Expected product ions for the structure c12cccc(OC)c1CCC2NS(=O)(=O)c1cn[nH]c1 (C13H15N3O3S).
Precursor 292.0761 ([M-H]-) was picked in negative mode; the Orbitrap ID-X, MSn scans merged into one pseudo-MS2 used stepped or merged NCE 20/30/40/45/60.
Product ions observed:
292.076,100.0 [C13H14N3O3S-]|146.061,3.2 [C9H8NO-]|
144.046,5.7 [C9H6NO-]|129.984,14.2 [C3H2N2O2S-]|
82.017,7.7|81.033,2.5|
77.965,2.0 [NO2S-]|67.030,87.5 [C3H3N2-]|
66.022,23.0 [C3H2N2-]
